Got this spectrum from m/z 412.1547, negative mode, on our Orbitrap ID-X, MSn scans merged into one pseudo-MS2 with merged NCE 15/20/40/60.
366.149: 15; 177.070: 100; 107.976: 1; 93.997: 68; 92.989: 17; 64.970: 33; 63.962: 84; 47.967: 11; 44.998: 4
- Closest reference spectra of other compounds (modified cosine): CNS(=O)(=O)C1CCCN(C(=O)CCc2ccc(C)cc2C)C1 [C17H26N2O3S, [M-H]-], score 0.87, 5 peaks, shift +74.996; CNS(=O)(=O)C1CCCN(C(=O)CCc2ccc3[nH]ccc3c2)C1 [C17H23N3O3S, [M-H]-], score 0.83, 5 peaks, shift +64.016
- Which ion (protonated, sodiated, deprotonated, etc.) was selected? [M+HCOO]-
- Uncharged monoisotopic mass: 367.1566
- Possible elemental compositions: C17H25N3O4S (-0.2 ppm), C17H31ClFNS2 (-1.5 ppm), C20H21F4NO (+1.6 ppm), C25H21NO2 (-2.0 ppm), C12H20F3N7O3 (-4.0 ppm); 37 CHNOPSFCl formulas within 5 ppm
- From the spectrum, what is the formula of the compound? C17H25N3O4S
- Which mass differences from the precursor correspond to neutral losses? CH2O2 (formic acid from the adduct) to 366.149
- Double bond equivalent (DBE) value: 7
- Which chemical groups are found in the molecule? sulfonamide; urea; benzene ring; piperidine
- SMILES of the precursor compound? CNS(=O)(=O)C1CCN(C(=O)NC2COc3c(C)cccc3C2)CC1
